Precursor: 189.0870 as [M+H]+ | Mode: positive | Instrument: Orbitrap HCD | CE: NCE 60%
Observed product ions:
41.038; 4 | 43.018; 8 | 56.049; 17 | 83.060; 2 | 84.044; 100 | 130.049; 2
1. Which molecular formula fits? C7H12N2O4
2. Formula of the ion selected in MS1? C7H13N2O4+
3. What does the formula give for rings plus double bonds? 3
4. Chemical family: Organic acids and derivatives > Carboxylic acids and derivatives > Amino acids, peptides, and analogues
5. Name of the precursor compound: N-Acetyl-L-glutamine
6. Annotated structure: CC(=O)NC(CCC(N)=O)C(=O)O
